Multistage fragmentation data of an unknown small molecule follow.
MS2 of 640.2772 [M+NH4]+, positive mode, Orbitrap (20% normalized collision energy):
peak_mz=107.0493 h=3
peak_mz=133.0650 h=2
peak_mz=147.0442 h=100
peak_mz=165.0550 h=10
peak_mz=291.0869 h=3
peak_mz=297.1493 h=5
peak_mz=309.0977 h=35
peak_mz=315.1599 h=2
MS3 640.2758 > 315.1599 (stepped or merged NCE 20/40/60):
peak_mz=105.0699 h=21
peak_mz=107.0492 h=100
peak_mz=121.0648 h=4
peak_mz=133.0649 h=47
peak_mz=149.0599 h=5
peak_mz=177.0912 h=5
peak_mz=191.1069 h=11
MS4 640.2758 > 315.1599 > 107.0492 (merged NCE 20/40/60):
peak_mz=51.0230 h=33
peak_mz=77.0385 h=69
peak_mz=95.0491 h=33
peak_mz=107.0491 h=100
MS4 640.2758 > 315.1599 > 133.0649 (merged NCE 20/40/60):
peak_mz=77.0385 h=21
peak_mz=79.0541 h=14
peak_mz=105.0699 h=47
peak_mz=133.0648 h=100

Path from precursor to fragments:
C34H42NO11+ -(C15H19NO7)-> C19H23O4+ -(C12H16O3)-> C7H7O+
C34H42NO11+ -(C15H19NO7)-> C19H23O4+ -(C10H14O3)-> C9H9O+
Best-fit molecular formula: C34H38O11
Which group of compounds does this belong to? Phenylpropanoids and polyketides > Diarylheptanoids > Linear diarylheptanoids
Proposed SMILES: O=C(CCc1ccc(O)cc1)CC(CCc1ccc(O)cc1)OC1OC(COC(=O)C=Cc2ccc(O)cc2)C(O)C(O)C1O
